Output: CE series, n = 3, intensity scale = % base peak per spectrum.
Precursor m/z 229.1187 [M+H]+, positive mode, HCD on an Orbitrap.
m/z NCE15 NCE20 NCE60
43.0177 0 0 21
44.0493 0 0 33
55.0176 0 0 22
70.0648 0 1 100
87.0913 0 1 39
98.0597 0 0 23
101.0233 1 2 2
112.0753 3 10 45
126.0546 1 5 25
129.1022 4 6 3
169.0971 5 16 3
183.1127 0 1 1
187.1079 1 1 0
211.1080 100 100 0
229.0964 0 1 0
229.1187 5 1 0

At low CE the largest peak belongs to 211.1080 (C10H15N2O3+); by high CE, 70.0648 (C4H8N+) is largest.
1. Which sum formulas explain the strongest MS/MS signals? 211.1080 C10H15N2O3+; 169.0971 C8H13N2O2+; 126.0546 C6H8NO2+; 112.0753 C6H10NO+; 98.0597 C5H8NO+; 87.0913 C4H11N2+; 70.0648 C4H8N+; 55.0176 C3H3O+
2. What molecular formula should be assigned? C10H16N2O4
3. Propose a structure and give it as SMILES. CC(=O)N1CCN(C(=O)CCC(=O)O)CC1
